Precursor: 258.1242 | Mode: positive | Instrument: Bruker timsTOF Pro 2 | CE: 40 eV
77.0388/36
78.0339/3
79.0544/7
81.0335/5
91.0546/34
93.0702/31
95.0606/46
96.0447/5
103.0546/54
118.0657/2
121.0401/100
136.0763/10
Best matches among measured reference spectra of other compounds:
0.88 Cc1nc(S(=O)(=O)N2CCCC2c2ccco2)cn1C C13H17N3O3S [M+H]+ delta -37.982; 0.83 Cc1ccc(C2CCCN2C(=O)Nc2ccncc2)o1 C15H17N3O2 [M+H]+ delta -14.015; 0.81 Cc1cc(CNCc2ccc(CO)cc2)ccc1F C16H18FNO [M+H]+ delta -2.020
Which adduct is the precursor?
[M+H]+
Possible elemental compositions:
C6H17ClFN7O (+0.8 ppm), C14H15N3O2 (+1.9 ppm), C12H20NO3P (-4.5 ppm), C9H15F4N3O (+7.0 ppm), C9H21FNO4P (-8.9 ppm); 17 CHNOPSFCl formulas within 10 ppm
Determine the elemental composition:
C14H15N3O2
What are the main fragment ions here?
121.0401 C6H5N2O+, 103.0546 C8H7+, 95.0606 C5H7N2+
Which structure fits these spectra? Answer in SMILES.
O=C(Nc1ccncc1)N1CCCC1c1ccco1
